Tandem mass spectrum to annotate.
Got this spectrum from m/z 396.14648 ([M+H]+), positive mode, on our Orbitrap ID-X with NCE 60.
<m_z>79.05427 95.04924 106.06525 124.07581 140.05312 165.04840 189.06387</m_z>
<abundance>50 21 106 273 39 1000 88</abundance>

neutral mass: 395.1392
precursor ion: C18H21F3N5S+
fragments: 189.06387 C8H8F3N2+; 165.04840 C8H9N2S+; 106.06525 C7H8N+
formula: C18H20F3N5S
rdbe: 10
class: Piperazines
groups: aniline nitrogen; pyridine; piperazine; trifluoromethyl
smiles: Cc1cc(C)nc(NC(=S)N2CCN(c3ccc(C(F)(F)F)cn3)CC2)c1
